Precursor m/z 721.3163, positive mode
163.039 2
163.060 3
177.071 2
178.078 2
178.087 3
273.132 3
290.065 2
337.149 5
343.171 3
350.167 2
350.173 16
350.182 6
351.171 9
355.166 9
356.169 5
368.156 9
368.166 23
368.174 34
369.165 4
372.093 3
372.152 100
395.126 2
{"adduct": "[2M+Na]+", "formula": "C17H23N3O5", "rdbe": "8", "smiles": "C1COC(CN(CCC(=O)O)C(=O)c2ccc(CNC(N)=O)cc2)C1", "instrument": "Bruker timsTOF Pro 2", "collision_energy": "stepped 20/40/60 eV", "ccs": "258.6"}
